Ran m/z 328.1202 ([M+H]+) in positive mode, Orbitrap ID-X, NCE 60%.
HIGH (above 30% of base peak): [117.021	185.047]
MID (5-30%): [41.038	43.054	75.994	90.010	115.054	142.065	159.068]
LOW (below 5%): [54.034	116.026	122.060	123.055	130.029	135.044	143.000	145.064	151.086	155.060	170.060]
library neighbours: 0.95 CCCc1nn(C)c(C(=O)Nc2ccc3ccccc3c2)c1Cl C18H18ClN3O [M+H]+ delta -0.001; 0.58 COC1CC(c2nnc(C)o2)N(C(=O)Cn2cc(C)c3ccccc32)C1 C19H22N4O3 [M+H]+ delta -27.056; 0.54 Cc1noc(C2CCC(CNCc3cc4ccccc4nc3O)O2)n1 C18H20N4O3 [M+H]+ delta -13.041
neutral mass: 327.1138
formula: C18H18ClN3O
fragments: 185.047 C8H10ClN2O+; 170.060 C11H8NO+; 159.068 C7H12ClN2+; 142.065 C10H8N+; 130.029 C8H4NO+; 117.021 C4H6ClN2+; 43.054 C3H7+; 41.038 C3H5+
smiles: CCCc1nn(C)c(C(=O)Nc2cccc3ccccc23)c1Cl
